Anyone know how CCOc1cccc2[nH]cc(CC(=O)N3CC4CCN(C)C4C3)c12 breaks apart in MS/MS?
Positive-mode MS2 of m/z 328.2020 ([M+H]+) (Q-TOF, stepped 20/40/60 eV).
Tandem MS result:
peak_list = [(110.097, 10, "C7H12N+"), (127.123, 50, "C7H15N2+"), (130.066, 19, "C9H8N+"), (131.073, 19, "C9H9N+"), (146.097, 22, "C10H12N+"), (174.092, 40, "C11H12NO+"), (202.087, 14, "C12H12NO2+"), (328.203, 100, "C19H26N3O2+")]
Ion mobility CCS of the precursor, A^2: 168.6
